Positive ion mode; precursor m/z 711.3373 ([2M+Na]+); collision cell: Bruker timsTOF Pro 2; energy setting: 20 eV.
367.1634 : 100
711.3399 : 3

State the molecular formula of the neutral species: C19H24N2O4. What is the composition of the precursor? C38H48N4NaO8+. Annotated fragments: 367.1634 C19H24N2NaO4+.
